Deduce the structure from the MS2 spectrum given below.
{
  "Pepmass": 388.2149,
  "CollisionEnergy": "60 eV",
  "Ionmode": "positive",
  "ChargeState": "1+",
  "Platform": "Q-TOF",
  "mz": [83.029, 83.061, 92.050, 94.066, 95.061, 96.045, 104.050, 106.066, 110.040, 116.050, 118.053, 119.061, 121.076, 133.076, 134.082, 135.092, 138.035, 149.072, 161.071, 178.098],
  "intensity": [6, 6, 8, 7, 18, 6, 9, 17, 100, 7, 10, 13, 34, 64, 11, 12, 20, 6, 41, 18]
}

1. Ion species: [M+H]+
2. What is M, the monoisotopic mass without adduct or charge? 387.2071
3. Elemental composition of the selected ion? C20H27FN5O2+
4. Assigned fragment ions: 161.071 C9H9N2O+; 138.035 C7H5FNO+; 133.076 C8H9N2+; 121.076 C7H9N2+; 110.040 C6H5FN+
5. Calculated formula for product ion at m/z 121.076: C7H9N2+
6. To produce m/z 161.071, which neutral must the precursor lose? C11H18FN3O
7. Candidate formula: C20H26FN5O2
8. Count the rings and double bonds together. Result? 10
9. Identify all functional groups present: amide; lactam; pyridine; pyrazole; aryl fluoride
10. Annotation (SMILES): Cn1cc(C2C(CNC(=O)Cc3ccc(F)cn3)CC(=O)N2C(C)(C)C)cn1
